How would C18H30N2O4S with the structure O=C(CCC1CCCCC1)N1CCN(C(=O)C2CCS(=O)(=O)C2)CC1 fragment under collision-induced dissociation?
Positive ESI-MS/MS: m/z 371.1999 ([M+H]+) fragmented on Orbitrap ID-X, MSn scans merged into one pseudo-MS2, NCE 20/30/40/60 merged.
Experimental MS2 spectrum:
big peaks (> 30 %)	87.092; 121.101; 233.096
mid-size peaks (5–30 %)	55.054; 67.054; 79.054; 93.070; 129.000
